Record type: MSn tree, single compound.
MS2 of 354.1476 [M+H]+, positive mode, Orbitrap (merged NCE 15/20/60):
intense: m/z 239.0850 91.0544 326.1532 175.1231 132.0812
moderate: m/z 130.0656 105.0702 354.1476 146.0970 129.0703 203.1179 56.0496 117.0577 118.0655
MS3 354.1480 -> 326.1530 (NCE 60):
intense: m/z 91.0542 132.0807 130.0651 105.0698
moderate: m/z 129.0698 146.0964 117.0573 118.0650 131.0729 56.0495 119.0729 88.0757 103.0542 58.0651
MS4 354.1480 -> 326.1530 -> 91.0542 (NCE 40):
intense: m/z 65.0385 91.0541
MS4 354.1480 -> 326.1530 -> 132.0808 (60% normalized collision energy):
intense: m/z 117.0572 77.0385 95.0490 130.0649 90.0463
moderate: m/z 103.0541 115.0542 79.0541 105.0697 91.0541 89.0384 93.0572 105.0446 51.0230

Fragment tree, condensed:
C16H24N3O4S+ -(CO)-> C15H24N3O3S+ -(C8H17N3O3S)-> C7H7+
C16H24N3O4S+ -(CO)-> C15H24N3O3S+ -(C6H14N2O3S)-> C9H10N+
Formula: C16H23N3O4S
Smiles: O=C1NCCCN(S(=O)(=O)N2CCOCC2)C1Cc1ccccc1
